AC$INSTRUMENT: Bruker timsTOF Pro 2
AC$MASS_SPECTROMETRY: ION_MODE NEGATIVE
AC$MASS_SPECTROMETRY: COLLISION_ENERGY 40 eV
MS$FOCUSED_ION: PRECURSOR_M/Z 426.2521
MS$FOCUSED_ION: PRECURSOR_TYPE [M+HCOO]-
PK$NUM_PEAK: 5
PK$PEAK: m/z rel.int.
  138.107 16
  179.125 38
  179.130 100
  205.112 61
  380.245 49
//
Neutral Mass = 381.2529
Candidate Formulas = C22H31N5O (+2.7 ppm), C17H31F4N5 (+6.1 ppm), C16H36ClN5O3 (+8.5 ppm); 24 CHNOPSFCl formulas within 10 ppm
Formula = C22H31N5O
Fragments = 380.245 C22H30N5O-, 179.130 C9H15N4-
Neutral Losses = CH2O2 (formic acid from the adduct) to 380.245
Rdbe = 10
Smiles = n12nc(C(C)C)nc1CCC(NC(=O)N1CCc3ccccc3C(C)(C)C1)C2
